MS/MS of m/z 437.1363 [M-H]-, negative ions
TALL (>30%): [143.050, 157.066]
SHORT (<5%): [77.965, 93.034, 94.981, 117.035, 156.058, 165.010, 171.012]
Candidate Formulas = C16H28ClN4O6P (+0.2 ppm), C26H21F3O3 (-1.6 ppm), C12H26F3N6O4PS (+2.2 ppm), C17H29ClFN4O2PS (+3.3 ppm), C15H26N4O9S (+3.5 ppm); 130 CHNOPSFCl formulas within 5 ppm
Formula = C26H21F3O3
Precursor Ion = C26H20F3O3-
Fragments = 157.066 C11H9O-; 156.058 C11H8O-; 143.050 C10H7O-; 117.035 C8H5O-; 93.034 C6H5O-
Rdbe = 15
Class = Biphenyls and derivatives
Smiles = CC#CC(CC(=O)O)c1ccc(OCc2cccc(-c3ccc(C(F)(F)F)cc3)c2)cc1
Instrument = Orbitrap ID-X
Collision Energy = 60% (normalized)
